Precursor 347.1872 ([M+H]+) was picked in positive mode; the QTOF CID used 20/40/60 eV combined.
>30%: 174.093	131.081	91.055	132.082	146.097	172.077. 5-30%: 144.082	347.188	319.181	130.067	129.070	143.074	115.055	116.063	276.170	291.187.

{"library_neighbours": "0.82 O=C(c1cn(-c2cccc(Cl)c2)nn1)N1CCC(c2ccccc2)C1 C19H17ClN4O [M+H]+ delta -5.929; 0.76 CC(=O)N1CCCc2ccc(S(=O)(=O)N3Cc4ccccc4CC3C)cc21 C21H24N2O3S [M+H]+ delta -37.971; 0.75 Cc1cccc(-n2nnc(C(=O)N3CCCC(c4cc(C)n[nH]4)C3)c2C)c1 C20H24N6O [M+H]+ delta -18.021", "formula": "C21H22N4O", "fragments": "174.093 C11H12NO+, 172.077 C11H10NO+, 146.097 C10H12N+, 132.082 C9H10N+, 91.055 C7H7+", "smiles": "Cc1cccc(-n2nnc(C(=O)N3CCc4ccccc4C3C)c2C)c1"}
